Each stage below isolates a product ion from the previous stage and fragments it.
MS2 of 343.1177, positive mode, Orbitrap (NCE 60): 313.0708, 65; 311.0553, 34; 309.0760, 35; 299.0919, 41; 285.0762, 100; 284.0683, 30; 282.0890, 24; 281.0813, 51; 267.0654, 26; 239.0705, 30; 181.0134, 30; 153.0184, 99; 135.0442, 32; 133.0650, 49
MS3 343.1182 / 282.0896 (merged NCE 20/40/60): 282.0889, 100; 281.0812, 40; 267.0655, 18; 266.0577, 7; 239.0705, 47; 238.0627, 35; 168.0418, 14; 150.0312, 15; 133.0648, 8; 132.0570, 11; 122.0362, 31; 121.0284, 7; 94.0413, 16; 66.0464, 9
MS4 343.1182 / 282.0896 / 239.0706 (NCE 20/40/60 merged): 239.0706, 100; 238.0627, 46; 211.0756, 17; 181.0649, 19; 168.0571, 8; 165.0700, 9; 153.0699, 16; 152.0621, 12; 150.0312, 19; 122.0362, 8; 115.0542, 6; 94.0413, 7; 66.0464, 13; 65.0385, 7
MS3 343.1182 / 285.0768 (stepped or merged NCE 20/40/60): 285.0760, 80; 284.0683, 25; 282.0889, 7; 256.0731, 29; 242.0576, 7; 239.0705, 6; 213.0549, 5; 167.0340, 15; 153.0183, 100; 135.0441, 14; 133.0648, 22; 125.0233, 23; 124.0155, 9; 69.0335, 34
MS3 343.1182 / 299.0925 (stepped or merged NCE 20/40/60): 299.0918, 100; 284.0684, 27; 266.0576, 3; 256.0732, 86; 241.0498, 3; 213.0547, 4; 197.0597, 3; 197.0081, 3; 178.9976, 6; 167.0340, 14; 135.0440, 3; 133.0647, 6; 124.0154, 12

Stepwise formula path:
C19H19O6+, minus C2H5O2 gives C17H14O4+, minus C2H3O gives C15H11O3+
C19H19O6+, minus C3H6O gives C16H13O5+
C19H19O6+, minus C2H4O gives C17H15O5+
Adduct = [M+H]+
Formula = C19H18O6
Class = Flavonoids / O-methylated flavonoids
Smiles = COc1ccc(-c2cc(=O)c3c(OC)c(OC)c(OC)cc3o2)cc1
Name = Scutellarein tetramethyl ether
